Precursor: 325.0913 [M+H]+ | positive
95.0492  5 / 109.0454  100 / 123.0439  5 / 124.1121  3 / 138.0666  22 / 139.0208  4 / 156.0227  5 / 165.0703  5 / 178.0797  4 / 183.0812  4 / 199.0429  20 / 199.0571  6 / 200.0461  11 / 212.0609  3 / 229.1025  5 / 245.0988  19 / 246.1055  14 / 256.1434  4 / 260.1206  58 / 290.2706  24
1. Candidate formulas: C16H17FO4S (+2.7 ppm), C9H12ClF3N8 (+4.5 ppm), C19H16O3S (+6.2 ppm), C8H14ClFN8O3 (-6.5 ppm), C10H17ClF4N2O3 (-7.3 ppm); 77 CHNOPSFCl formulas within 10 ppm
2. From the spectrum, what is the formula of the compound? C16H17FO4S
3. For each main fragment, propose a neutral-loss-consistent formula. 199.0429 C9H11O3S+; 139.0208 C7H7OS+; 138.0666 C8H10O2+; 109.0454 C7H6F+
4. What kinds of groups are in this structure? sulfone; methoxy; benzene ring; aryl fluoride
5. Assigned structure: COc1cc(C)c(S(=O)(=O)Cc2ccccc2F)cc1OC
6. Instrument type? Bruker timsTOF Pro 2
7. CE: 20/40/60 eV combined
8. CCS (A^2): 181.9
